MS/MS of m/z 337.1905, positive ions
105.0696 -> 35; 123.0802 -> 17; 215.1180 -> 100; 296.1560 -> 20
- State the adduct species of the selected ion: [M+H-H2O]+
- Chemical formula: C21H26N2O3
- Parent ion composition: C21H25N2O2+
- Does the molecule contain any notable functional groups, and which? amide, alcohol, benzene ring, pyridine
- Can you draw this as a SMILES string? Cc1ccc(Cn2cccc(NC(=O)CC3(O)CCCCC3)c2=O)cc1
- MS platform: Orbitrap ID-X
- Collision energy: 20% (normalized)
